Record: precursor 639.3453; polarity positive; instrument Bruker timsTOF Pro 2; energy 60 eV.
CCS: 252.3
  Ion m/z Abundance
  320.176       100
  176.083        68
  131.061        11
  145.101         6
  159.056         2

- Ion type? [2M+H]+
- MolecularFormula: C20H21N3O
- Total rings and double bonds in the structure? 12
- Substructures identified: amide; benzene ring; pyridine
- Output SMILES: c1(CC(=O)NC2(C)CCCc3ccccc32)c[nH]c2ncccc12
